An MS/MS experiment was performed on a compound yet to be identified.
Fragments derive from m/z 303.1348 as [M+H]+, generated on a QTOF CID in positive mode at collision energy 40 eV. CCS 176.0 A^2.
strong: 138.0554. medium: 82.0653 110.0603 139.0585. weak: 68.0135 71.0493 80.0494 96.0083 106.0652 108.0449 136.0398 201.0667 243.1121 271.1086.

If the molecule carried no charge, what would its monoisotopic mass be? 302.1267
Parent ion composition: C16H19N2O4+
Assignment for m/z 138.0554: C7H8NO2+
What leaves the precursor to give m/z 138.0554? C9H11NO2
Formula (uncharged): C16H18N2O4
How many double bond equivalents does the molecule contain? 9
Which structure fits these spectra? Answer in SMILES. COC(=O)c1cc(NC(=O)c2ncoc2C(C)C)ccc1C
